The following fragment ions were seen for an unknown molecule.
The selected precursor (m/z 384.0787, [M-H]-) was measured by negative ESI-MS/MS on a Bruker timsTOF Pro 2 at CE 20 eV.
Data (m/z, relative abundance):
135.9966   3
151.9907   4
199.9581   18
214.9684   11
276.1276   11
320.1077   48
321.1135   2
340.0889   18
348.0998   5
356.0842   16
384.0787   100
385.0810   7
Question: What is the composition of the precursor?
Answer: C16H19ClN3O4S-
Question: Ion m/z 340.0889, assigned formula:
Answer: C15H19ClN3O2S-
Question: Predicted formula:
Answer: C16H20ClN3O4S
Question: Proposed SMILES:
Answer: c1(S(=O)(=O)N2CCC(N(CC)CC(=O)O)CC2)cc(Cl)ccc1C#N
